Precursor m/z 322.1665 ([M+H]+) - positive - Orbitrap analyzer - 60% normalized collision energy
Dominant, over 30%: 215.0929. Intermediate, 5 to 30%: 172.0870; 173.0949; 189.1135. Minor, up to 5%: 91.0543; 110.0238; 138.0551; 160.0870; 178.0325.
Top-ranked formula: C18H19N5O
SMILES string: Cc1ccccc1NC(=O)NCc1cc(-c2ccncc2)nn1C
